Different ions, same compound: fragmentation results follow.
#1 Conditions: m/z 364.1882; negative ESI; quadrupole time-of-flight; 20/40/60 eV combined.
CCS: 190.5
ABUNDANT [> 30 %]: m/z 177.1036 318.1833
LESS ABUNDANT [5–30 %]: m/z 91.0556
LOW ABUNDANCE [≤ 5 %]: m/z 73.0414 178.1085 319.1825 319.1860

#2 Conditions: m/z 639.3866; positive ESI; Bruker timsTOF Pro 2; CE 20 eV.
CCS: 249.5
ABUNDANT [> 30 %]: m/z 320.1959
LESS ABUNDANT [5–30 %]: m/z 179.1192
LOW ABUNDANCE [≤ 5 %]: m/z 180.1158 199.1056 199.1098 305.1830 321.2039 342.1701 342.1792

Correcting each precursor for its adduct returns 319.1900 from 364.1882 as [M+HCOO]-, 319.1897 from 639.3866 as [2M+H]+.
Formula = C17H25N3O3
Fragments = from the [M+HCOO]- precursor, 318.1833 C17H24N3O3-; 177.1036 C10H13N2O-; 91.0556 C7H7-
Smiles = CC(NC(=O)NCC(=O)NCCc1ccccc1)C1CCCO1
Name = 2-({[1-(oxolan-2-yl)ethyl]carbamoyl}amino)-N-(2-phenylethyl)acetamide
